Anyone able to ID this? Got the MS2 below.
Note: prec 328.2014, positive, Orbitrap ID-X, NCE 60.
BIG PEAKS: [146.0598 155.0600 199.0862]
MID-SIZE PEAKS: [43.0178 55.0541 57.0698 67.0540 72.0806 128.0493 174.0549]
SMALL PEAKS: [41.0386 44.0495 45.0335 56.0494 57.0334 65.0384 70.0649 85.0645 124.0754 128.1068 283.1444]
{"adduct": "[M+H]+", "formula": "C19H25N3O2", "smiles": "CN(C)CCN(C(=O)c1ccc2ccccc2n1)C1CCOCC1"}
